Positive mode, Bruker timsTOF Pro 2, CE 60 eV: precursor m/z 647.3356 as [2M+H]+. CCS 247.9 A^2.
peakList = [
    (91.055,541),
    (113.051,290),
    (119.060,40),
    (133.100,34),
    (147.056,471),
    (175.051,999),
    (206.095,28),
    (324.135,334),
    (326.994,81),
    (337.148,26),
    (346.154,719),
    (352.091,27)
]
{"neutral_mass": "323.1634", "formula": "C19H21N3O2", "fragments": "175.051 C9H7N2O2+, 147.056 C8H7N2O+, 91.055 C7H7+", "diagnostic_ions": "91.055 = benzyl/tropylium", "smiles": "CCCC(NC(=O)Cn1ccc(C)c(C#N)c1=O)c1ccccc1"}
